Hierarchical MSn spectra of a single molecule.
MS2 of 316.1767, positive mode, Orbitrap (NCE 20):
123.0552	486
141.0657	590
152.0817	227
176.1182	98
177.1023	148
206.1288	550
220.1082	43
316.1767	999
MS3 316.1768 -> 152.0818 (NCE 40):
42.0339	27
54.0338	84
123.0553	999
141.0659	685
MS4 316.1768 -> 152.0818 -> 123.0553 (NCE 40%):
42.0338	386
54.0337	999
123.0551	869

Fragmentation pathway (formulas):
C16H22N5O2+ -(C9H12N2O)-> C7H10N3O+ -(CH3N)-> C6H7N2O+
Selected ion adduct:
[M+H]+
What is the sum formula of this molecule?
C16H21N5O2
Q: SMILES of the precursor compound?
Cc1ccc(OCC2CCN(C(=O)c3cc(C)nn3C)C2)nn1
